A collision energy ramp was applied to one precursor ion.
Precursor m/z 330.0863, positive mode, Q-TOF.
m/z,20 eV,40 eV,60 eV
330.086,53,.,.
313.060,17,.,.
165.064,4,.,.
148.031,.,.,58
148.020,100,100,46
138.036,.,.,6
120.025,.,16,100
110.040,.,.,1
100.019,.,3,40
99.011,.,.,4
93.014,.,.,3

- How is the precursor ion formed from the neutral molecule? [M+H]+
- Assigned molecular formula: C14H11F4N3O2
- Proper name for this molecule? (3S,4S)-1-(3-cyano-4-fluorobenzoyl)-4-(trifluoromethyl)pyrrolidine-3-carboxamide
- What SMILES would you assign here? N#Cc1cc(C(=O)N2CC(C(N)=O)C(C(F)(F)F)C2)ccc1F
